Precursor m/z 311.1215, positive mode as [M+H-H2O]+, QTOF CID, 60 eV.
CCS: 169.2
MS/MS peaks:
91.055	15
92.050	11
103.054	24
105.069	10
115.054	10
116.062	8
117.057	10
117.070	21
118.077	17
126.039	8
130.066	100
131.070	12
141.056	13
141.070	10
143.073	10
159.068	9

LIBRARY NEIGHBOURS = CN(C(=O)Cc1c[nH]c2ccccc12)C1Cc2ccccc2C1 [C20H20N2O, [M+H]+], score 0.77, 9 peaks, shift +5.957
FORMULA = C18H20N2O2S
FRAGMENTS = 130.066 C9H8N+; 118.077 C9H10+; 117.070 C9H9+; 103.054 C8H7+; 91.055 C7H7+
GROUPS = amide; benzene ring; pyridine
SMILES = c1cccc(C2(NC(=O)CS(=O)c3ccc(C)cn3)CCC2)c1
NAME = 2-[(5-methylpyridin-2-yl)sulfinyl]-N-(1-phenylcyclobutyl)acetamide
